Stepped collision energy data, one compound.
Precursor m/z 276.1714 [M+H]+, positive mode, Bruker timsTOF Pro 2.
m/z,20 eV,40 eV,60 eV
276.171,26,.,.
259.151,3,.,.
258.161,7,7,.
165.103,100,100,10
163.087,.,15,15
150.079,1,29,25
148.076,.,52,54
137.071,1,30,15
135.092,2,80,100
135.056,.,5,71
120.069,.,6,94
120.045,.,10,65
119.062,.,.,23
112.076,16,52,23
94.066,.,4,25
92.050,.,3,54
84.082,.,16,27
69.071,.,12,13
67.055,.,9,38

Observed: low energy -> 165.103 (C9H13N2O+) base peak; high energy -> 135.092 (C8H11N2+) base peak.
Fragments: 165.103 C9H13N2O+; 163.087 C9H11N2O+; 150.079 C8H10N2O+; 148.076 C9H10NO+; 137.071 C7H9N2O+; 135.092 C8H11N2+; 135.056 C7H7N2O+; 120.069 C7H8N2+
Formula: C15H21N3O2
Smiles: CN1CCOc2ccc(NC(=O)C3CCC(N)C3)cc21
